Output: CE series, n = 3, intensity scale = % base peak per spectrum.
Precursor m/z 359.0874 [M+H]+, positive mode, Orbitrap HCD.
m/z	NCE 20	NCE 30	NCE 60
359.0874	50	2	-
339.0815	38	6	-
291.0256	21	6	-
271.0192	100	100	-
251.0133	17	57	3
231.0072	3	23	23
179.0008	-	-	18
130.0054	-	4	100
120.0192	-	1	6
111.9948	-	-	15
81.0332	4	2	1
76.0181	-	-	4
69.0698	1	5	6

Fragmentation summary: 339.0815 C15H14ClF2N4O+; 291.0256 C10H7ClF3N4O+; 271.0192 C10H6ClF2N4O+; 251.0133 C10H5ClFN4O+; 231.0072 C10H4ClN4O+; 111.9948 C5H3ClN+
Best-fit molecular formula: C15H14ClF3N4O
Structure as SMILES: O=C(NC1CCCC1)c1cnn(-c2ncccc2Cl)c1C(F)(F)F
